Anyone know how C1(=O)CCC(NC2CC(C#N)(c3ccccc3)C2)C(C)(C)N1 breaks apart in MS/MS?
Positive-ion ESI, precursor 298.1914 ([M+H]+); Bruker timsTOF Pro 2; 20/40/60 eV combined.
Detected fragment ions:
• mz 298.192 intens 999
• mz 281.165 intens 950
• mz 173.108 intens 368
• mz 156.081 intens 166
• mz 152.109 intens 79
• mz 129.070 intens 531
• mz 128.062 intens 249
• mz 126.092 intens 530
• mz 115.055 intens 69
• mz 109.065 intens 77
• mz 103.055 intens 177
• mz 98.097 intens 114
• mz 84.081 intens 168
• mz 83.086 intens 75
• mz 82.065 intens 72
• mz 72.081 intens 55
